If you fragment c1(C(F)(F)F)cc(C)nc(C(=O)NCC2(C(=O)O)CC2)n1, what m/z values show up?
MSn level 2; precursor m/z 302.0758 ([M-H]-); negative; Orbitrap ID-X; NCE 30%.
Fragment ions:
M/Z,Int.,annotation
41.998,100,CNO-
101.039,6,
140.035,14,C6H6NO3-
161.033,16,C6H4F3N2-
201.064,6,
204.039,50,C7H5F3N3O-
238.079,17,C11H10F2N3O-
302.075,85,C12H11F3N3O3-
